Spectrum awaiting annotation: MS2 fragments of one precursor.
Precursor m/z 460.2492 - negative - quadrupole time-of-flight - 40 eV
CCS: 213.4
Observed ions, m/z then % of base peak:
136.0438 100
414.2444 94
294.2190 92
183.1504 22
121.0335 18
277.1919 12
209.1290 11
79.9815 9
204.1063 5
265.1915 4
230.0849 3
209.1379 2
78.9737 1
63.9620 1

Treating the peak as [M+HCOO]- leaves a neutral of 460.2492 - 44.9982 = 415.2510 Da.
Mass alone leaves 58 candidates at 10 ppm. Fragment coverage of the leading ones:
C20H37N3O4S +1.3 ppm, 100%
C21H33N7S -2.0 ppm, 99%
C14H38N7O3PS +3.7 ppm, 100%
C21H38FN3S2 +4.5 ppm, 99%
C20H38ClN5S -6.4 ppm, 100%
No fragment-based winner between C20H37N3O4S and C20H38ClN5S; C20H37N3O4S is assigned (+1.3 ppm, RDBE 4).
Subformula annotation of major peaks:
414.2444 C20H36N3O4S-, loss of formic acid from the adduct (CH2O2)
294.2190 C16H28N3O2-, loss of C5H10O4S
183.1504 C10H19N2O-, loss of C11H19NO5S
136.0438 C4H10NO2S-, loss of C17H28N2O4
121.0335 C4H9O2S-, loss of C17H29N3O4
The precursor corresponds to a C20H37N3O4S species with structure CCCCS(=O)(=O)N1CCC(C(=O)NC(C)(C)C(=O)NCC2CCCC2)CC1.
